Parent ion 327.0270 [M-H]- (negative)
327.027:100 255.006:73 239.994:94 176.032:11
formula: C10H11F3N2O5S
fragments: 255.006 C7H6F3N2O3S-; 239.994 C7H5F3NO3S-; 176.032 C7H5F3NO-
name: (2S)-2-[6-(2,2,2-trifluoroethoxy)pyridine-3-sulfonamido]propanoic acid
smiles: CC(NS(=O)(=O)c1ccc(OCC(F)(F)F)nc1)C(=O)O
instrument: Bruker timsTOF Pro 2
collision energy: 20 eV
ccs: 167.6
